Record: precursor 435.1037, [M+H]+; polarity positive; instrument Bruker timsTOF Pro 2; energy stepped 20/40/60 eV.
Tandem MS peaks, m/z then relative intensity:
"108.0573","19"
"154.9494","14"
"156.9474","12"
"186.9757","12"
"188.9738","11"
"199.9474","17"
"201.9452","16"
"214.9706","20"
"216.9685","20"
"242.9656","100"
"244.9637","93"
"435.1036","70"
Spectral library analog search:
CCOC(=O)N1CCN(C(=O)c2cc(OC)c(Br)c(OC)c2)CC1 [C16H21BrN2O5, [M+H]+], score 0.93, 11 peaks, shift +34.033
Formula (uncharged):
C19H23BrN4O3
Main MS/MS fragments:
242.9656 C9H8BrO3+, 214.9706 C8H8BrO2+, 186.9757 C7H8BrO+, 154.9494 C6H4Br+, 108.0573 C5H6N3+
SMILES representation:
C1CC(c2n[nH]c(C3CC3)n2)CCN1C(=O)c1cc(OC)c(Br)c(OC)c1
